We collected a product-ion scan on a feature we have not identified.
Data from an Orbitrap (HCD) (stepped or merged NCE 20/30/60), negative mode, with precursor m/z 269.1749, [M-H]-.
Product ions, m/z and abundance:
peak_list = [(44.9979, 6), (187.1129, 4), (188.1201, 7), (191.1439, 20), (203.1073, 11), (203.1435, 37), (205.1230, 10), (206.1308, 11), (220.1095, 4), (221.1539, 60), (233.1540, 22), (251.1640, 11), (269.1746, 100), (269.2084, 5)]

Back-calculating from [M-H]-, 269.1749 + 1.0073 yields a neutral mass of 270.1822 Da.
My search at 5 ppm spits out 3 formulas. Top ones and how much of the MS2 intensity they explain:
C16H27FS +1.6 ppm, 0%
C8H23FN6O3 +2.3 ppm, 29%
C15H26O4 -3.5 ppm, 53%
Of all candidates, C15H26O4 explains the product ions best (-3.5 ppm, RDBE 3).
Peak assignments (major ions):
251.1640 C15H23O3-, loss of water (H2O)
233.1540 C15H21O2-, loss of two waters (H4O2)
221.1539 C14H21O2-, loss of CH4O2
206.1308 C13H18O2-, loss of C2H7O2
203.1435 C14H19O-, loss of CH6O3
203.1073 C13H15O2-, loss of C2H10O2
191.1439 C13H19O-, loss of C2H6O3
Give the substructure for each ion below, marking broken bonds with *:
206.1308 *C1=CC(O)C2C(C)(C)CCCC2(C)C1(*)O
Answer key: 12-Hydroxy-6-epi-albrassitriol (C15H26O4); SMILES CC1(C)CCCC2(C)C1C(O)C=C(CO)C2(O)CO
Where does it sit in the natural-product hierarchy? Terpenoids / Sesquiterpenoids / Drimane sesquiterpenoids
Best-documented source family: Trichocomaceae
